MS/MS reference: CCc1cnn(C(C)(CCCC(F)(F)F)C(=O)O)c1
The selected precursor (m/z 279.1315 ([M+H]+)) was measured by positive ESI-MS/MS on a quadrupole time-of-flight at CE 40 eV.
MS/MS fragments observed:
69.0449	27% C3H5N2+;
73.0451	5% C4H6F+;
97.0453	3%;
97.0766	100% C5H9N2+;
109.0766	2% C6H9N2+;
149.1080	2%;
233.1262	17% C11H16F3N2+
